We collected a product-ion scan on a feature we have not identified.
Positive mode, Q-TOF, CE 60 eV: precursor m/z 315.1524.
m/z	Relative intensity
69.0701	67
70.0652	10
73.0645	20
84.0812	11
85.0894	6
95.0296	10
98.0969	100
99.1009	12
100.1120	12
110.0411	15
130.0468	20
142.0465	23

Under [M+H]+, neutral M equals 315.1524 - 1.0073 = 314.1451 Da.
Mass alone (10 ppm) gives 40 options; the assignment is C15H20F2N2O3, error +2.9 ppm, RDBE 6.
Fragment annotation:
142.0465 C7H6F2N+, loss of C8H15NO3
130.0468 C6H6F2N+, loss of C9H15NO3
100.1120 C6H14N+, loss of C9H7F2NO3
98.0969 C6H12N+, loss of C9H9F2NO3
95.0296 C6H4F+, loss of C9H17FN2O3
84.0812 C5H10N+, loss of C10H11F2NO3
69.0701 C5H9+, loss of C10H12F2N2O3
Matched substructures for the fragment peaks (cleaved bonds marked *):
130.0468 *Nc1ccc(F)cc1F
100.1120 *CNC(*)C(C)(C)C
98.0969 *CNC(*)C(C)(C)C
84.0812 *NC(*)C(C)(C)C
The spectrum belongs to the C15H20F2N2O3 compound Fc1cc(F)ccc1NC(=O)CNC(C(=O)OC)C(C)(C)C.
